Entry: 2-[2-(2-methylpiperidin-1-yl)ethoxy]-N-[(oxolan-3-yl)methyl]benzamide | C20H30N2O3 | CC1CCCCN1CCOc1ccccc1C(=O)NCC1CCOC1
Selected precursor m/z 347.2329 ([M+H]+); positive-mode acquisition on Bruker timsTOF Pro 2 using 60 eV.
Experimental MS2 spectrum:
83.086=11% 84.081=3% 98.097=6% 114.093=2% 126.128=100%
CCS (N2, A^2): 183.1
